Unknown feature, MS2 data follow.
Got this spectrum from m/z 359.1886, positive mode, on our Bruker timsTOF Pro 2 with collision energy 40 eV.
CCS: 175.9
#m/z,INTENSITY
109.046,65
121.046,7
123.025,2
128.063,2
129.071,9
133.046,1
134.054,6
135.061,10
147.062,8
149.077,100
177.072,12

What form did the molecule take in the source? [M+H]+
So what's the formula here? C19H23FN4O2
Inferred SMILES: C(=O)(N1CC(OC)C(c2cn(C)nn2)C1)C1(Cc2ccc(F)cc2)CC1
